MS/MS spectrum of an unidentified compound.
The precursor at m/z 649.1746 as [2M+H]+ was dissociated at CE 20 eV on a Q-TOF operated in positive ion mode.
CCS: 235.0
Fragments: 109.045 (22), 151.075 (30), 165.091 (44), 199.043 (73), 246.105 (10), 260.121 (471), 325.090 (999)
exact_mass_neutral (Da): 324.0832. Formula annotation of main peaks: 325.090 C16H18FO4S+. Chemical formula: C16H17FO4S. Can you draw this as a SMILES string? COc1cc(C)c(S(=O)(=O)Cc2cccc(F)c2)cc1OC.
